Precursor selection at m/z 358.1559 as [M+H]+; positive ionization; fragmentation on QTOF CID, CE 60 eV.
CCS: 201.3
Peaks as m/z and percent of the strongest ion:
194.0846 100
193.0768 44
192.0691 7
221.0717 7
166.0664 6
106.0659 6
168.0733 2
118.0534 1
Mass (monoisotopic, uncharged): 357.1477. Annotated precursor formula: C22H20N3O2+. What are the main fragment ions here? 221.0717 C14H9N2O+; 194.0846 C13H10N2+; 193.0768 C13H9N2+; 192.0691 C13H8N2+; 166.0664 C12H8N+. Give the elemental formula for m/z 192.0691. C13H8N2+. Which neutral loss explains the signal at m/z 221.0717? C8H11NO. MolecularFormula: C22H19N3O2. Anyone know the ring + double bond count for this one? 15. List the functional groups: amide, methoxy, benzene ring, imidazole. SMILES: COCc1ccc(NC(=O)c2ccc(-n3cnc4ccccc43)cc2)cc1.
